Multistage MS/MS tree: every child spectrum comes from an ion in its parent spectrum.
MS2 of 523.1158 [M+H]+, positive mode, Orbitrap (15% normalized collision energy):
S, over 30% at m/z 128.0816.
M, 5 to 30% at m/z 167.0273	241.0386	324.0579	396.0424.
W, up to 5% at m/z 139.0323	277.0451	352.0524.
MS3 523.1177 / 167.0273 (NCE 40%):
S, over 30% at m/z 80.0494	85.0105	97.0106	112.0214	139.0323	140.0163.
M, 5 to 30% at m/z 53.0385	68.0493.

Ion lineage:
C19H23N8O6S2+, minus C12H16N6O5S gives C7H7N2OS+
What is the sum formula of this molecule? C19H22N8O6S2
Tentative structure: O=C(NC1C(=O)N2C(C(=O)O)=C(Cn3ccc(=N)n3CCO)CSC12)C(=NOC)c1csc(N)n1
Can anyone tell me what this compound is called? cefoselisum
